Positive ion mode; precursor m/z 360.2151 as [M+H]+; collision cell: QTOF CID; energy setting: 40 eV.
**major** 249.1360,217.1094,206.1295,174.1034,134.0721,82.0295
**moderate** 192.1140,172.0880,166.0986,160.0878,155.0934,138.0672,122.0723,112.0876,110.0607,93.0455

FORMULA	C17H25N7O2
SMILES	CCn1nnc(C)c1C(=O)NCC1CC(OC)CN1c1cc(C)ncn1
